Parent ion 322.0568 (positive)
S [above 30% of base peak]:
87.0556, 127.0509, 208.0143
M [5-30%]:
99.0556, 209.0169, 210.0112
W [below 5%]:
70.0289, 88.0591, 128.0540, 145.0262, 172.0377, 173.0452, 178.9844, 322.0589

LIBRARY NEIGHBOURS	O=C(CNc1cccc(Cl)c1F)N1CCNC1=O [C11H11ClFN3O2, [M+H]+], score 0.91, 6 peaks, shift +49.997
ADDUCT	[M+H]+
NEUTRAL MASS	321.0492
CANDIDATE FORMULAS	C7H17ClFN5O2S2 (-0.3 ppm), C12H11ClF3N3O2 (+1.0 ppm), C10H16ClN5OS2 (+3.3 ppm), C10H15F4NO2S2 (+4.6 ppm), C12H17Cl2N3OS (+8.1 ppm); 74 CHNOPSFCl formulas within 10 ppm
FORMULA	C12H11ClF3N3O2
SMILES	O=C(CNc1ccc(Cl)c(C(F)(F)F)c1)N1CCNC1=O
INSTRUMENT	Bruker timsTOF Pro 2
COLLISION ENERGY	stepped 20/40/60 eV
CCS	167.7
